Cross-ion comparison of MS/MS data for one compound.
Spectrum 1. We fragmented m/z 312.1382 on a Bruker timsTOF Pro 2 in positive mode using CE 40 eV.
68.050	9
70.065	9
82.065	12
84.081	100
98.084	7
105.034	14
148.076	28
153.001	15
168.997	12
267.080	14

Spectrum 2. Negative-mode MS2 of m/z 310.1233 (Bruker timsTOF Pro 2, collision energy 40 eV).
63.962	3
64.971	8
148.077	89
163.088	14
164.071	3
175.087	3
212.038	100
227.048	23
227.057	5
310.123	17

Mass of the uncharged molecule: 311.1309 from 312.1382 as [M+H]+, 311.1306 from 310.1233 as [M-H]-.
State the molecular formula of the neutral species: C14H21N3O3S. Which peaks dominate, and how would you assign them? from the [M+H]+ precursor, 267.080 C12H15N2O3S+; 153.001 C7H5O2S+; 148.076 C9H10NO+; 105.034 C7H5O+; 84.081 C5H10N+. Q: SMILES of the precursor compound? S(=O)(=O)(NCC1CCCN1)c1cccc(C(=O)N(C)C)c1.
